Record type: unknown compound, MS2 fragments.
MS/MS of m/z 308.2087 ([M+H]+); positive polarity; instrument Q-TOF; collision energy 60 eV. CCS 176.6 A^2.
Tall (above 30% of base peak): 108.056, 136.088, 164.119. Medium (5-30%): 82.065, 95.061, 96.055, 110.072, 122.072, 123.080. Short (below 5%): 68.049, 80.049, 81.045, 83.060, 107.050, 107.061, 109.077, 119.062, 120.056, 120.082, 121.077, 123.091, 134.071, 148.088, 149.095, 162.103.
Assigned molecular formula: C15H25N5O2. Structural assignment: Cn1cc(N2CCCC(NC(=O)NCC(O)C3CC3)C2)cn1.
